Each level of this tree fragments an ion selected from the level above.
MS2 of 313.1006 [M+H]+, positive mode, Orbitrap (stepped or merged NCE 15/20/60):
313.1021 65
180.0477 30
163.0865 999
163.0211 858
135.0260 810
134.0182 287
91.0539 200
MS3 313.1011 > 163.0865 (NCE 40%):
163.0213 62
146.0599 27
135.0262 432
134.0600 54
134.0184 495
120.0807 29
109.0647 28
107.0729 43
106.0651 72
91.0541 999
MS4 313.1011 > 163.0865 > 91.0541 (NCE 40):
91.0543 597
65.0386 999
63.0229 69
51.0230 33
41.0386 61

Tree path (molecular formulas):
C17H17N2O2S+ -(C8H6OS)-> C9H11N2O+ -(C2H4N2O)-> C7H7+
formula: C17H16N2O2S
smiles: Cc1ccccc1NC(=O)NCc1cc(-c2ccoc2)cs1
